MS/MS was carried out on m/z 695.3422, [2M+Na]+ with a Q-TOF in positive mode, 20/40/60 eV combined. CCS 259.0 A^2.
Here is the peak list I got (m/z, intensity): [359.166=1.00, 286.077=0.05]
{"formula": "C17H22F2N4O", "precursor_ion": "C34H44F4N8NaO2+"}
